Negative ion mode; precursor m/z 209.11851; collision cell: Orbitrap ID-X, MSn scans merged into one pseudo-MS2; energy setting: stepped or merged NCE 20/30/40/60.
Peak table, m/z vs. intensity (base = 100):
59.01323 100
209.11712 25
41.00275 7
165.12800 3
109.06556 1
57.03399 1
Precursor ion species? [M-H]-
MolecularFormula: C12H18O3
Substructure-indicative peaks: 59.01323 = acetate or sugar cross-ring ion
Which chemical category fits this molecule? Fatty Acyls
Natural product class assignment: Fatty acids; Octadecanoids
Structure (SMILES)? O=C1CCC(CC(=O)O)C1CC=CCC
Identified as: Jasmonic acid
Organisms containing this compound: Vicia faba, Arabidopsis thaliana and 14 more
